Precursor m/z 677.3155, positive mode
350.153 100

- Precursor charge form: [2M+Na]+
- what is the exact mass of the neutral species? 327.1635
- What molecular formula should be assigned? C20H22FNO2
- Which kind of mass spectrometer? Bruker timsTOF Pro 2
- CE: 20 eV
- CCS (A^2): 247.7
